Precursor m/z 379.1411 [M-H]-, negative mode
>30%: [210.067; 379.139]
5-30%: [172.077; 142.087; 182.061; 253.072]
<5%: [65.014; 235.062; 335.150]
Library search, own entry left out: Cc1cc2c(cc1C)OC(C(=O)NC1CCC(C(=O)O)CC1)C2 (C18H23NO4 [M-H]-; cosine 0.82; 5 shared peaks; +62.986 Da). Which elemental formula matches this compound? C20H20N4O4. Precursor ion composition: C20H19N4O4-. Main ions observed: 253.072 C13H9N4O2-; 210.067 C12H8N3O-; 142.087 C7H12NO2-. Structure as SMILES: c1ccccc1-c1cc(=O)n2[nH]cc(C(=O)NC3CCCCC3C(=O)O)c2n1. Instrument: Orbitrap ID-X. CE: NCE 20/30/60 merged.
